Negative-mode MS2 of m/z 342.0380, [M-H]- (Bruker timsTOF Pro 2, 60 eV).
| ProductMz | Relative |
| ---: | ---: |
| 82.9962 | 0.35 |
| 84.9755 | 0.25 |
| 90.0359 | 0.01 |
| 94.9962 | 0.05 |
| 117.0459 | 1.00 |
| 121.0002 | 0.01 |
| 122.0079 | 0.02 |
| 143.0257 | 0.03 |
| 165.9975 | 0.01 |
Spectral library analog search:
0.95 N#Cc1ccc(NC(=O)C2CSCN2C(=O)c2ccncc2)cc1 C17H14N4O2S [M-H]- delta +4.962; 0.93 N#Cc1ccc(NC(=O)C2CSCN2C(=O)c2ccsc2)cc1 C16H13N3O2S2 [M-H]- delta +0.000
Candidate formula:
C16H13N3O2S2
Major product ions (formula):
117.0459 C7H5N2-; 84.9755 C3HOS-; 82.9962 C4H3S-
What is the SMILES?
N#Cc1ccc(NC(=O)C2CSCN2C(=O)c2cccs2)cc1
